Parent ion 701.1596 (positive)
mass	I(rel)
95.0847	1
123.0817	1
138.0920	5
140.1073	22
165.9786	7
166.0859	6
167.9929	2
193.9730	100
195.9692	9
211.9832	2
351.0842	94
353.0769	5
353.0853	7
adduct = [2M+H]+
neutral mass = 350.0759
formula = C16H18N2O3S2
fragments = 193.9730 C8H4NOS2+, 165.9786 C7H4NS2+, 140.1073 C8H14NO+
smiles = O=C(O)CCC1CCCCN1C(=O)c1cnc(-c2cccs2)s1
instrument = Bruker timsTOF Pro 2
collision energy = 60 eV
ccs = 248.5
